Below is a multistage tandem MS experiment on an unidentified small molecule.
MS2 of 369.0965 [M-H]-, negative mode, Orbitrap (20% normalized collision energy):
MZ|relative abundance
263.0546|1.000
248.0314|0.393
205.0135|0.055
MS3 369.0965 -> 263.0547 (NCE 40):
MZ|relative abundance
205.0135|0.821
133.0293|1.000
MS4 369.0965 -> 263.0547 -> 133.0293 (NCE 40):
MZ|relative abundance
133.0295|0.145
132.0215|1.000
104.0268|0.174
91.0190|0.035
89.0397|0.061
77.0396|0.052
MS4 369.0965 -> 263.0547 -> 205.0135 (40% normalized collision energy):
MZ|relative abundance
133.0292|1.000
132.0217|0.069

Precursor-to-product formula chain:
C20H17O7- -(C7H6O)-> C13H11O6- -(C5H6O4)-> C8H5O2-
C20H17O7- -(C7H6O)-> C13H11O6- -(C3H6O)-> C10H5O5-
{"formula": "C20H18O7", "smiles": "COC(=O)C1(Cc2ccc(O)cc2)OC(=O)C(OC)=C1c1ccc(O)cc1", "name": "2-O-methylbutyrolactone II", "main_family": "Trichocomaceae"}
